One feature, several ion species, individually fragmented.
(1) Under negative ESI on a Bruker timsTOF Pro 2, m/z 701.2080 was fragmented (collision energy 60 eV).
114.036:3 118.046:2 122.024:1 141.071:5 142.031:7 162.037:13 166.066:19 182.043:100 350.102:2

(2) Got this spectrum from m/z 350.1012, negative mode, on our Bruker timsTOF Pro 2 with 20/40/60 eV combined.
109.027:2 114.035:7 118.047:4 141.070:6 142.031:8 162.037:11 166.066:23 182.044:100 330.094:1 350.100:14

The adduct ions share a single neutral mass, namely 351.1076 from 701.2080 as [2M-H]-, 351.1085 from 350.1012 as [M-H]-.
- Formula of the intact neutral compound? C18H16F3NO3
- Label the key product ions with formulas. from the [M-H]- precursor, 182.044 C6H7F3NO2-; 166.066 C12H8N-; 162.037 C6H6F2NO2-; 142.031 C6H5FNO2-; 141.070 C11H9-
- Deduced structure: O=C(O)C1CN(C(=O)Cc2ccc3ccccc3c2)CC1C(F)(F)F
- What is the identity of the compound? (3S,4S)-1-[2-(naphthalen-2-yl)acetyl]-4-(trifluoromethyl)pyrrolidine-3-carboxylic acid
